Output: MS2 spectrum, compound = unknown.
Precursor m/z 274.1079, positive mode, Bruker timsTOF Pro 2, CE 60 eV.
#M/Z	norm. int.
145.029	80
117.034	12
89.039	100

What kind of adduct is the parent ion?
[M+H]+
neutral_monoisotopic_mass:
273.1001
Formula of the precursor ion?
C15H16NO4+
Propose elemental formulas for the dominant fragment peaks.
145.029 C9H5O2+, 117.034 C8H5O+, 89.039 C7H5+
m/z 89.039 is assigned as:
C7H5+
Which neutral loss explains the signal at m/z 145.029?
C6H11NO2
Based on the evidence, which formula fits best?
C15H15NO4
Calc. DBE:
9
Which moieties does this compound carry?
carboxylic acid; amide; benzene ring; piperidine; furan
Elucidated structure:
O=C(O)C1CCN(C(=O)c2coc3ccccc23)CC1
